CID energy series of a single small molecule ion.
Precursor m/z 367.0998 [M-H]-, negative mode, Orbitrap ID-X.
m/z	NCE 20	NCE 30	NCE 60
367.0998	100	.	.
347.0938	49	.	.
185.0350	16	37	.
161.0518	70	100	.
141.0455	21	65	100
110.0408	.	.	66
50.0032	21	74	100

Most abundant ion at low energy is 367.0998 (C19H13F2N4O2-); at high energy it is 50.0032 (C3N-).
Annotated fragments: 347.0938 C19H12FN4O2-, 185.0350 C10H5N2O2-, 161.0518 C9H6FN2-, 141.0455 C9H5N2-, 110.0408 C6H5FN-, 50.0032 C3N-
Formula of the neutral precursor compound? C19H14F2N4O2
Top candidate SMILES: C=CC(=O)Nc1cc(NC(=O)c2cnn(-c3ccccc3F)c2)ccc1F
